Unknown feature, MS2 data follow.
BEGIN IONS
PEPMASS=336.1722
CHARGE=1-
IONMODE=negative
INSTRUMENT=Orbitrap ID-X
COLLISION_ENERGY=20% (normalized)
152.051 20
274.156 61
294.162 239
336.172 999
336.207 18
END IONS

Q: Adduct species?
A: [M-H]-
Q: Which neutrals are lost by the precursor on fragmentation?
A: C2H2O (ketene) to 294.162
Q: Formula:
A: C17H24FN3O3
Q: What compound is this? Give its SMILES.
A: CCC(CO)N1CCN(C(=O)c2cc(NC(C)=O)ccc2F)CC1
Q: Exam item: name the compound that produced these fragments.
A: N-{4-fluoro-3-[4-(1-hydroxybutan-2-yl)piperazine-1-carbonyl]phenyl}acetamide
